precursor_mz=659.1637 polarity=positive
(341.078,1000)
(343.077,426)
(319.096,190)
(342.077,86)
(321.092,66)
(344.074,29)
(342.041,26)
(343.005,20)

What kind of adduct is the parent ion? [2M+Na]+. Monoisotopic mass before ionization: 318.0884. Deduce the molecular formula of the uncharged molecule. C15H15ClN4O2. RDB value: 10. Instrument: Bruker timsTOF Pro 2. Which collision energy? 20 eV. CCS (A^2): 243.3.
